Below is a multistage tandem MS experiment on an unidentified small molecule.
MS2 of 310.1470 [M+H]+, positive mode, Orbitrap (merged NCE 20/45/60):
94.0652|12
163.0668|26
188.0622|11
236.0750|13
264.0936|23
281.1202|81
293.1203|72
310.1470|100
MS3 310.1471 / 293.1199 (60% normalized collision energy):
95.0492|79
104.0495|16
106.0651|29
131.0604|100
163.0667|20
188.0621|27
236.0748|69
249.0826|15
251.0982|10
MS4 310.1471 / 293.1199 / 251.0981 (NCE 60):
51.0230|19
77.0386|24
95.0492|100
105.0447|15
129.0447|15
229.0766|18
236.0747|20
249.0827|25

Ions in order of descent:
C17H17FN5+, minus H3N gives C17H14FN4+, minus CH2N2 gives C16H12FN2+
FORMULA	C17H16FN5
CLASS	Benzene and substituted derivatives / Phenylmethylamines
SMILES	NCc1ccc(Nc2ncc(F)c(Nc3ccccc3)n2)cc1
